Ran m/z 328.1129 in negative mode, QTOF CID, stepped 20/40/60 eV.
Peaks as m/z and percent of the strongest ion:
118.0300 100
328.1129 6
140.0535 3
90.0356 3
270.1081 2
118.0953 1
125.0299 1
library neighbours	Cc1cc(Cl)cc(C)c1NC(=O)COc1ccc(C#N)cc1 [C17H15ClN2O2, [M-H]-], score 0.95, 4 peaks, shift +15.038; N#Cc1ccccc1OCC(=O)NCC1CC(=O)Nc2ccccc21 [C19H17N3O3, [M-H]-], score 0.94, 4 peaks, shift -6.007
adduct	[M-H]-
candidate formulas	C17H19N3O2S (+1.2 ppm), C11H24ClN3O4S (+7.8 ppm), C13H15N9S (+9.3 ppm); 54 CHNOPSFCl formulas within 10 ppm
formula	C17H19N3O2S
fragments	140.0535 C7H10NS-, 118.0300 C7H4NO-, 90.0356 C6H4N-
smiles	CC(C)(C)c1csc(CNC(=O)COc2ccccc2C#N)n1
